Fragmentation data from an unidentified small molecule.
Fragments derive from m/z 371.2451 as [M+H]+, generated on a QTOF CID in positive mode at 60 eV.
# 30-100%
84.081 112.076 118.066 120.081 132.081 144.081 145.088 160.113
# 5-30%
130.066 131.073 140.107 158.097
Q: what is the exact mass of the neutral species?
370.2369
Formula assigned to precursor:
C21H31N4O2+
Annotate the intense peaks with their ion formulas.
160.113 C11H14N+; 144.081 C10H10N+; 132.081 C9H10N+; 120.081 C8H10N+; 84.081 C5H10N+
Which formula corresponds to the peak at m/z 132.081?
C9H10N+
Single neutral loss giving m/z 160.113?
C10H17N3O2
Which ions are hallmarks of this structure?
84.081 = tetrahydropyridinium (piperidine type)
Provide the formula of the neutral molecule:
C21H30N4O2
Anyone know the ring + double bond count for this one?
9
Substructures:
amide, aniline nitrogen, urea, benzene ring, piperidine
Which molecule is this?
N3-cyclopropyl-N1-[(1-methyl-1,2,3,4-tetrahydroquinolin-4-yl)methyl]piperidine-1,3-dicarboxamide
Top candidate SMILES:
CN1CCC(CNC(=O)N2CCCC(C(=O)NC3CC3)C2)c2ccccc21
